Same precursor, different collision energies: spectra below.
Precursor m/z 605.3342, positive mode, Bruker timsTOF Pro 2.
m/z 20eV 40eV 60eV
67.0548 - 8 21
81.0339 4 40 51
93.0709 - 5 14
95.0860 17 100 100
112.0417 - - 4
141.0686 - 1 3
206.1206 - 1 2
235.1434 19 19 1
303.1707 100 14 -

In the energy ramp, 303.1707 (C17H23N2O3+) starts as the base peak and 95.0860 (C7H11+) ends as it.
1. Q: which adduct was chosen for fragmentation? [2M+H]+
2. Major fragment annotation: 303.1707 C17H23N2O3+, 235.1434 C13H19N2O2+, 95.0860 C7H11+, 93.0709 C7H9+, 81.0339 C5H5O+, 67.0548 C5H7+
3. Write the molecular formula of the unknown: C17H22N2O3
4. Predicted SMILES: O=C(NC(C1CC1)C1CC1)C1CC(=O)N(Cc2ccco2)C1
